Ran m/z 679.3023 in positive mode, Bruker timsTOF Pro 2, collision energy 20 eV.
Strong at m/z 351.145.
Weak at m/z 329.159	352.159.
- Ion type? [2M+Na]+
- Monoisotopic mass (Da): 328.1569
- So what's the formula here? C14H24N4O3S
- Functional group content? amide, alcohol, urea, thiazole
- Output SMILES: Cc1nc(NC(=O)NC(CC(C)C)C(=O)NCCO)sc1C
